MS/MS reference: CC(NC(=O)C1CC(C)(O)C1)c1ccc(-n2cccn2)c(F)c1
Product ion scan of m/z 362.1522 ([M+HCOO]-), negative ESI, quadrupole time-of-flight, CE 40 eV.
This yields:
intense [above 30% of base peak]: 161.0515 / 316.1473 / 111.0444 / 141.0451
moderate [5-30%]: 110.0608 / 301.1207 / 114.0343 / 298.1361 / 154.0885 / 300.1161
faint [below 5%]: 96.0444 / 236.1201
Ion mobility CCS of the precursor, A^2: 190.8
